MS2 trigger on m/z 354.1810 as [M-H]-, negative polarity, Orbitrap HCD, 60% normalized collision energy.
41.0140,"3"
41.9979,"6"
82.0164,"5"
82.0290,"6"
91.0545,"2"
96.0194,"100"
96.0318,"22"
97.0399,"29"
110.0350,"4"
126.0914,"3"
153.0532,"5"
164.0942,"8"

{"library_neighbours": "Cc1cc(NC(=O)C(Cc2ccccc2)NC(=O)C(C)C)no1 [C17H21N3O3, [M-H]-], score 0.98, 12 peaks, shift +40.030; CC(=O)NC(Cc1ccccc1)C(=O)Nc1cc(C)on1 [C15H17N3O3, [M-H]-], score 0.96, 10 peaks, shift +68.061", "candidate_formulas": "C15H25F4N3O2 (0.0 ppm), C12H29N5O5S (-1.9 ppm), C18H24F3N3O (+3.2 ppm), C20H25N3O3 (-3.7 ppm), C12H27ClFN7O2 (-4.5 ppm); 22 CHNOPSFCl formulas within 5 ppm", "formula": "C20H25N3O3", "precursor_ion": "C20H24N3O3-", "fragments": "164.0942 C9H12N2O-, 153.0532 C6H7N3O2-, 126.0914 C7H12NO-, 97.0399 C4H5N2O-, 96.0318 C4H4N2O-, 82.0290 C4H4NO-, 82.0164 C3H2N2O-, 41.9979 CNO-", "diagnostic_ions": "41.9979 = cyanate", "smiles": "Cc1cc(NC(=O)C(Cc2ccccc2)NC(=O)C2CCCCC2)no1"}
